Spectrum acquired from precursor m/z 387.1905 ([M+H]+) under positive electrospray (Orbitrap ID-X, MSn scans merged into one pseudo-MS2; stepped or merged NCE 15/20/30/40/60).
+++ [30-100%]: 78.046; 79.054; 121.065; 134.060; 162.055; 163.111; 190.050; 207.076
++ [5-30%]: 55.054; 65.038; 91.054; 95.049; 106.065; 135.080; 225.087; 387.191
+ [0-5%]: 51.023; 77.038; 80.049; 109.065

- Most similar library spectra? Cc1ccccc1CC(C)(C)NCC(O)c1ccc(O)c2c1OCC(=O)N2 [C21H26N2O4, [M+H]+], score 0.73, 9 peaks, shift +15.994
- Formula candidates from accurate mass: C14H29ClF2N6S (+0.3 ppm), C17H30F3O4P (-0.4 ppm), C21H26N2O5 (-2.5 ppm), C12H28F2N8S2 (-3.7 ppm), C16H30Cl2F2N4 (+4.3 ppm); 42 CHNOPSFCl formulas within 5 ppm
- Give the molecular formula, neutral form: C21H26N2O5
- What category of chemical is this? Benzoxazines / Benzoxazinones
- Predicted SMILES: COc1ccc(CC(C)(C)NCC(O)c2cc(O)cc3c2OCC(=O)N3)cc1
- Exam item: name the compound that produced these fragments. Olodaterol
